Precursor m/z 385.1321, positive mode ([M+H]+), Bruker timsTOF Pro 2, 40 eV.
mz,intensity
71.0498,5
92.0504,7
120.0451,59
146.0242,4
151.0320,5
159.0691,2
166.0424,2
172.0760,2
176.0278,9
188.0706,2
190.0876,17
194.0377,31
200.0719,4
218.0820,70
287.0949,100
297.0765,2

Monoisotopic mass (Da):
384.1241
Calculated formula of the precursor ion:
C21H22ClN2O3+
Key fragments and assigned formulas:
287.0949 C16H16ClN2O+, 218.0820 C12H12NO3+, 120.0451 C7H6NO+
What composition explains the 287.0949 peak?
C16H16ClN2O+
What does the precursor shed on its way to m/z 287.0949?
C5H6O2
Determine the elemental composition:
C21H21ClN2O3
Double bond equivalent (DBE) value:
12
What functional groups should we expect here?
amide, benzene ring, aryl chloride
Write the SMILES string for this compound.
O=C(Nc1cccc(C(=O)N2CCc3ccc(Cl)cc3C2)c1)C1CCCO1
Structure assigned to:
N-[3-(7-chloro-1,2,3,4-tetrahydroisoquinoline-2-carbonyl)phenyl]oxolane-2-carboxamide
